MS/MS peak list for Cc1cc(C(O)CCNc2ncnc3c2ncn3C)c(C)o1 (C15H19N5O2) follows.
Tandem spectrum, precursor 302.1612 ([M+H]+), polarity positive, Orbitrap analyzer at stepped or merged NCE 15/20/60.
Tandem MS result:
mass	Rel. Int.	Annotation
43.0178	15	C2H3O+
79.0541	14	C6H7+
91.0541	15	C7H7+
107.0854	22	C8H11+
135.0804	100	C9H11O+
150.0774	24	C6H8N5+
162.0774	83	C7H8N5+
284.1508	93	C15H18N5O+
